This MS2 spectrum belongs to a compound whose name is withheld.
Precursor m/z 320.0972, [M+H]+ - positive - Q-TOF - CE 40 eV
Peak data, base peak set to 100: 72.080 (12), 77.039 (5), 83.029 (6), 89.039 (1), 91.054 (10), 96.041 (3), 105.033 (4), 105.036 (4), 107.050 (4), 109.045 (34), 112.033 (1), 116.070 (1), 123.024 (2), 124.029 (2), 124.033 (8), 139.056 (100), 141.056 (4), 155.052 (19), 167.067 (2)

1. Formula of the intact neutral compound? C13H18FNO5S
2. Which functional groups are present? carboxylic acid; methoxy; sulfonamide; benzene ring; aryl fluoride
3. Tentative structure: CCCN(CC(=O)O)S(=O)(=O)c1ccc(OC)c(F)c1C
